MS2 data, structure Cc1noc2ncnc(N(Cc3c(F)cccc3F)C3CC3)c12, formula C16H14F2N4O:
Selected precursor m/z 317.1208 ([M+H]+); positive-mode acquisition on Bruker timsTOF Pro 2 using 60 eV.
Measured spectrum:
- dominant (over 30%): 127.036
- intermediate (5 to 30%): 101.020	107.030
- minor (up to 5%): 80.037	148.051
CCS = 164.9
